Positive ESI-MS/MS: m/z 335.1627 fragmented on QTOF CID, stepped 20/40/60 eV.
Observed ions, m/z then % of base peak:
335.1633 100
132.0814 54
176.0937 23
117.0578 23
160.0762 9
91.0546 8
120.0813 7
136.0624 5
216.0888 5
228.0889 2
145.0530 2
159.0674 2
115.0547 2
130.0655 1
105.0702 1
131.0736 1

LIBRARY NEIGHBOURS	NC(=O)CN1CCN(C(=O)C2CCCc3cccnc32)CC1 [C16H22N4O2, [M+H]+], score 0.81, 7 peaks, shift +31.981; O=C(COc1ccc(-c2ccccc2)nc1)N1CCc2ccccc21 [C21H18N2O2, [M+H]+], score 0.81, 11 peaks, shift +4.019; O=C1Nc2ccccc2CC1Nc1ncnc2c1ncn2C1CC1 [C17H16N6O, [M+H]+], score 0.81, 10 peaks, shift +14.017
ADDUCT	[M+H]+
NEUTRAL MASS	334.1542
CANDIDATE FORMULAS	C18H18N6O (+3.6 ppm), C16H28FO2PS (+6.8 ppm), C17H22N2O5 (+7.6 ppm); 46 CHNOPSFCl formulas within 10 ppm
FORMULA	C18H18N6O
PRECURSOR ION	C18H19N6O+
DIAGNOSTIC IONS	136.0624 = protonated adenine, 120.0813 = phenylalanine immonium, 91.0546 = benzyl/tropylium
RDBE	13
GROUPS	lactam, benzene ring, imidazole, pyrimidine
SMILES	CN1C(=O)C(Nc2ncnc3c2ncn3C2CC2)Cc2ccccc21
NAME	3-[(9-cyclopropyl-9H-purin-6-yl)amino]-1-methyl-1,2,3,4-tetrahydroquinolin-2-one
